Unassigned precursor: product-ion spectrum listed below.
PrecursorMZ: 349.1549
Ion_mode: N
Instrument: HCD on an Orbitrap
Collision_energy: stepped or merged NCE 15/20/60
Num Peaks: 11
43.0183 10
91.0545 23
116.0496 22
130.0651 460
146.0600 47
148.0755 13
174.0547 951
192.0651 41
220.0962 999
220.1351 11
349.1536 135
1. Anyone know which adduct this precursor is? [M-H]-
2. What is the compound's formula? C21H22N2O3
3. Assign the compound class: Benzenoids > Benzene and substituted derivatives > Benzoic acids and derivatives
4. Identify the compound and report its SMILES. CCOC(=O)C(Cc1c[nH]c2ccccc12)NC(=O)c1ccc(C)cc1
